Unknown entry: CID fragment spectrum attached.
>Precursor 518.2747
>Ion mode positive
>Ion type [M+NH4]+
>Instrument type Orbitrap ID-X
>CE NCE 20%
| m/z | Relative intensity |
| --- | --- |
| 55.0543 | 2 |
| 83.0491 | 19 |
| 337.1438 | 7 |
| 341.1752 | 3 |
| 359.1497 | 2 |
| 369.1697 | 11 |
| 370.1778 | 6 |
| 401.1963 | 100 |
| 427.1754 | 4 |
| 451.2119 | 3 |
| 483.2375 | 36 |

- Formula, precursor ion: C28H40NO8+
- Give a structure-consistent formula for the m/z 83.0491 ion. C5H7O+
- The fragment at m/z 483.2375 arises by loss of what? H5NO
- Which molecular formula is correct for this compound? C28H36O8
- What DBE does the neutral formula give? 11
- What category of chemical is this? Tannins
- Candidate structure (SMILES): CC1(O)Cc2cc(OC)c(OC)c(OC)c2-c2c(cc(OC)c(OC)c2OC(=O)C(C)=CC)CC1C
